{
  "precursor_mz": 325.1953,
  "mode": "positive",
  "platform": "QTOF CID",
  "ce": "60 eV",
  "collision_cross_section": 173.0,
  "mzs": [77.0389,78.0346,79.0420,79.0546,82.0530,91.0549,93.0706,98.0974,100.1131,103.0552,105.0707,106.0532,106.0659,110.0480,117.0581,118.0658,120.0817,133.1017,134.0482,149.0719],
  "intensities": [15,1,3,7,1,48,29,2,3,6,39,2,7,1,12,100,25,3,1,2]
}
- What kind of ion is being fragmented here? [M+H]+
- Proposed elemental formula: C17H28N2O2S
- Output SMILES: CCCS(=O)(=O)NCc1ccccc1CN1CCCC(C)C1
